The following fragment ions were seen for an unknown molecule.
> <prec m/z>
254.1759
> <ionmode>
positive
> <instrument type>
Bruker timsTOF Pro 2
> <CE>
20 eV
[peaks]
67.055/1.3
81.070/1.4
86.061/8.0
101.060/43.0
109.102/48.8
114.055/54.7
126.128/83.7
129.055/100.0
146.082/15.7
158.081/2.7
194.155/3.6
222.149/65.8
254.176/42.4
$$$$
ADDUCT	[M+H]+
FORMULA	C14H23NO3
SMILES	COC(=O)CCCC(=O)NC1CC12CCCCC2
